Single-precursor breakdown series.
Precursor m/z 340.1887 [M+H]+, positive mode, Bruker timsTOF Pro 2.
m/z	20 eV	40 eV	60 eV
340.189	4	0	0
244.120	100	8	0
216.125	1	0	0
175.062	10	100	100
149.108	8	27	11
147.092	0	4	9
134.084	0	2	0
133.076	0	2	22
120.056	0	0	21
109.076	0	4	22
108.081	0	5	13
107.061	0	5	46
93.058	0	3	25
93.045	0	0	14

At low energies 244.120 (C12H14N5O+) dominates the spectrum; 175.062 (C8H7N4O+) does so at high energies.
1. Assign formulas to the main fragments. 244.120 C12H14N5O+; 175.062 C8H7N4O+; 149.108 C9H13N2+; 133.076 C8H9N2+; 120.056 C6H6N3+; 109.076 C6H9N2+; 108.081 C7H10N+; 107.061 C6H7N2+
2. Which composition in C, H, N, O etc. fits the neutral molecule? C17H21N7O
3. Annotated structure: Cc1cc(C)n2nc(C(=O)N3CCCC3c3cn(C)nc3C)nc2n1
